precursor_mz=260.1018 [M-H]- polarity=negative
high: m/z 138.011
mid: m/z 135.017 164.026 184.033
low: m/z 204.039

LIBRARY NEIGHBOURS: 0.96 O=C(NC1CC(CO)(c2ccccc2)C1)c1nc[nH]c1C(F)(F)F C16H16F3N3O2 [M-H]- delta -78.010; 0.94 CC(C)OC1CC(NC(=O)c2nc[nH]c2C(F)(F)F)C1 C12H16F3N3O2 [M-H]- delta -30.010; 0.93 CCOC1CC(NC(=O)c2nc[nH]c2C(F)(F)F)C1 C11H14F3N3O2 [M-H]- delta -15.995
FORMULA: C11H14F3N3O
FRAGMENTS: 184.033 C7H4F2N3O-; 138.011 C5HFN3O-; 135.017 C4H2F3N2-
SMILES: CC1(C)CCC1NC(=O)c1nc[nH]c1C(F)(F)F
INSTRUMENT: Bruker timsTOF Pro 2
COLLISION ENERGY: 40 eV
CCS: 157.0
